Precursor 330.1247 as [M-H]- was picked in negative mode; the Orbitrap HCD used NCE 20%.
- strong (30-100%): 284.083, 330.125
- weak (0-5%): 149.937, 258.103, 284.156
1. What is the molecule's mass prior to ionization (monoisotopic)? 331.1321
2. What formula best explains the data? C20H17N3O2
3. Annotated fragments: 284.083 C18H10N3O-
4. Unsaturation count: 14
5. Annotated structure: CCOC(=O)Nc1cccc(-c2nccc3c2[nH]c2ccccc23)c1
